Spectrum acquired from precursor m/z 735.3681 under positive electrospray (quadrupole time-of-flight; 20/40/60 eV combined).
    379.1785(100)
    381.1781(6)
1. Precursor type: [2M+Na]+
2. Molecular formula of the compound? C16H28N4O3S
